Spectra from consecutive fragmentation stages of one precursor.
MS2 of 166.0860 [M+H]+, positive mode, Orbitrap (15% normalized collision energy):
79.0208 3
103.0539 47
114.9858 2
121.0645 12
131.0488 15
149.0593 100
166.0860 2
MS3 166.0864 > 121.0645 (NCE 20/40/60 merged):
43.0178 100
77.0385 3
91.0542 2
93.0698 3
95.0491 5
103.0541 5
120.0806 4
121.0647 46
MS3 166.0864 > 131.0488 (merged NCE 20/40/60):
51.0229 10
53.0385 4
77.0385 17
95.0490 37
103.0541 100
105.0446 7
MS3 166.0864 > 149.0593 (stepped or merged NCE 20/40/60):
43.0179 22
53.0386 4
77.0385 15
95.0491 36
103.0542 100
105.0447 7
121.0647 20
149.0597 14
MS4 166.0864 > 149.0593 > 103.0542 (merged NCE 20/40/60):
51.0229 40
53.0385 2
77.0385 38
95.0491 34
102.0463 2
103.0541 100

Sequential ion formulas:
C9H12NO2+ -(CH3NO)-> C8H9O+
C9H12NO2+ -(H5NO)-> C9H7O+
C9H12NO2+ -(H3N)-> C9H9O2+ -(CH2O2)-> C8H7+
formula: C9H11NO2
class: Organic acids and derivatives > Carboxylic acids and derivatives
smiles: CC(N)(C(=O)O)c1ccccc1
